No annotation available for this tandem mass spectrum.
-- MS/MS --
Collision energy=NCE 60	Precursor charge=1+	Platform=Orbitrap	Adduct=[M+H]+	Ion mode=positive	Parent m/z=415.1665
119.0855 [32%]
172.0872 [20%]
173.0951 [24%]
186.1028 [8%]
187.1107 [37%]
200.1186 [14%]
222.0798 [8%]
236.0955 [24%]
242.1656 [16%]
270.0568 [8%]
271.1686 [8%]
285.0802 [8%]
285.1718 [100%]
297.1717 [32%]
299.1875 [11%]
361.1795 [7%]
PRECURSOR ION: C19H29Cl2N4O2+
FRAGMENTS: 297.1717 C17H21N4O+, 285.1718 C16H21N4O+, 236.0955 C12H15ClN3+
FORMULA: C19H28Cl2N4O2
SMILES: Cn1c(CCCCCCC(=O)NO)nc2cc(N(CCCl)CCCl)ccc21
NAME: Tinostamustine
